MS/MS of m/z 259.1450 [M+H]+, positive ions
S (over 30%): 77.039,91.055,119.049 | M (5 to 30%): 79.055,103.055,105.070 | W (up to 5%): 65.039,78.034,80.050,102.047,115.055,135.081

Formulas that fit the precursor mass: C10H21F3N2S (-0.1 ppm), C6H20FN6O2P (+3.0 ppm), C15H18N2O2 (+3.5 ppm), C10H18F4N2O (+8.5 ppm), C12H22N2O2S (-9.6 ppm); 14 CHNOPSFCl formulas within 10 ppm
Composition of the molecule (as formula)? C15H18N2O2
Q: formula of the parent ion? C15H19N2O2+
Key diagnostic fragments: 91.055 = benzyl/tropylium, 77.039 = phenyl
Inferred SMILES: COCc1ccc(CNc2ccc(CO)cn2)cc1
Instrument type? Bruker timsTOF Pro 2
Energy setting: 60 eV
CCS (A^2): 164.4
